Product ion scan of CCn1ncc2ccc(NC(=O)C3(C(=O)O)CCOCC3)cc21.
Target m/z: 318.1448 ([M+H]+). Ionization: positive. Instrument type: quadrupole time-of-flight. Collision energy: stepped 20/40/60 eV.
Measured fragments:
[[107.061, 0.05], [132.056, 0.05], [133.064, 0.22], [134.071, 0.19], [160.051, 0.10], [162.103, 0.47], [188.082, 0.12], [196.087, 0.04], [256.146, 0.04], [259.118, 0.04], [274.156, 1.00], [318.146, 0.68]]
Ion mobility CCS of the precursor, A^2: 181.1
